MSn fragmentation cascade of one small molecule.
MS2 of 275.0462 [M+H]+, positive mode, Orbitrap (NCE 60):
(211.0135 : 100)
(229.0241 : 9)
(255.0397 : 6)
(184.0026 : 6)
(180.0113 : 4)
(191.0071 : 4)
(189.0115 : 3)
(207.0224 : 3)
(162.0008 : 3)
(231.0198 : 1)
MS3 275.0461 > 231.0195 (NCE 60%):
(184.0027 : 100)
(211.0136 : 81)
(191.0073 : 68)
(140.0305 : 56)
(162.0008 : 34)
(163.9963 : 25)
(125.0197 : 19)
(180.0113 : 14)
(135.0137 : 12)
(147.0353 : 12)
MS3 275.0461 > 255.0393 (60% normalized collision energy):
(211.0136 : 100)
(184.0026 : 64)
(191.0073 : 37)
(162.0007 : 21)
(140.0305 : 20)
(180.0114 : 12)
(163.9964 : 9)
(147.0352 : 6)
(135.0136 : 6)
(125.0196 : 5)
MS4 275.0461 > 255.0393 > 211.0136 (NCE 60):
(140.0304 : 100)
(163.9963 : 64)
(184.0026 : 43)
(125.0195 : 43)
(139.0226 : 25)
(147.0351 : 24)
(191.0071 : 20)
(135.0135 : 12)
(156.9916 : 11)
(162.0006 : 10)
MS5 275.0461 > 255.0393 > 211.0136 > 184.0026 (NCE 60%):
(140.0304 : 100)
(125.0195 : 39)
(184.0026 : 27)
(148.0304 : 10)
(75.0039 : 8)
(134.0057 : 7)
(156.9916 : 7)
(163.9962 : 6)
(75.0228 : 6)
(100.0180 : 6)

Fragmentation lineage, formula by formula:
C11H10F3N2OS+ -(C2H4O)-> C9H6F3N2S+
C11H10F3N2OS+ -(FH)-> C11H9F2N2OS+ -(C2H4O)-> C9H5F2N2S+ -(CHN)-> C8H4F2NS+
Which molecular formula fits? C11H9F3N2OS. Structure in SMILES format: OC1CN(c2nc3c(C(F)(F)F)cccc3s2)C1.
